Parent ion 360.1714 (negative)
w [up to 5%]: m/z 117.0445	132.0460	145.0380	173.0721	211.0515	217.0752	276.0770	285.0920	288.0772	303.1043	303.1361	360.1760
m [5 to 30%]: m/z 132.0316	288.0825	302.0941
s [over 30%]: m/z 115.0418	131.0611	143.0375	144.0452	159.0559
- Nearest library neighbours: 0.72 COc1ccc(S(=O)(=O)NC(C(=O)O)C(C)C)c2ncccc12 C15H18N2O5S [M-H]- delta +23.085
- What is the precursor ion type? [M-H]-
- Neutral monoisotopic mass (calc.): 361.1790
- Which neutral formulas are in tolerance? C22H23N3O2 (-1.0 ppm), C20H22F3N3 (+5.8 ppm), C10H20F5N9 (+6.9 ppm), C11H29Cl2N7O2 (+7.5 ppm), C12H26F3N5O2S (+7.6 ppm); 54 CHNOPSFCl formulas within 10 ppm
- State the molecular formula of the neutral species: C22H23N3O2
- Main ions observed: 302.0941 C18H12N3O2-; 288.0772 C17H10N3O2-; 159.0559 C9H7N2O-; 144.0452 C9H6NO-; 143.0375 C9H5NO-; 131.0611 C8H7N2-; 115.0418 C8H5N-
- Contained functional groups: amide, aniline nitrogen, benzene ring, pyridine
- Canonical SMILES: CC(C)(C)N1CCN(C(=O)c2cc3ccccc3c(=O)[nH]2)c2ccccc21
- MS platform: Bruker timsTOF Pro 2
- Which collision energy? 40 eV
- CCS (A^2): 189.1
